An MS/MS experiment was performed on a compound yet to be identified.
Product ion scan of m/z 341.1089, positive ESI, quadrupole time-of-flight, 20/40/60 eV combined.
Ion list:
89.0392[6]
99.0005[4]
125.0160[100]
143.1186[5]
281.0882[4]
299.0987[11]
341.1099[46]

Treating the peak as [M+H]+ leaves a neutral of 341.1089 - 1.0073 = 340.1016 Da.
86 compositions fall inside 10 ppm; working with C16H21ClN2O2S (+1.2 ppm; RDBE 7).
Assigned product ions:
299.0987 C14H20ClN2OS+, loss of ketene (C2H2O)
281.0882 C14H18ClN2S+, loss of C2H4O2
143.1186 C7H15N2O+, loss of C9H7ClOS
125.0160 C7H6Cl+, loss of C9H16N2O2S; chlorobenzyl
89.0392 C7H5+, loss of C9H17ClN2O2S
Which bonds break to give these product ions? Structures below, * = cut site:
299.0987 *N1CCC(CNC(=O)CSCc2ccc(Cl)cc2)C1
143.1186 *NCC1CCN(C(C)=O)C1
125.0160 *Cc1ccc(Cl)cc1
89.0392 *Cc1ccc(*)cc1
Verdict: N-[(1-acetylpyrrolidin-3-yl)methyl]-2-{[(4-chlorophenyl)methyl]sulfanyl}acetamide, formula C16H21ClN2O2S, SMILES C(NC(=O)CSCc1ccc(Cl)cc1)C1CCN(C(C)=O)C1.
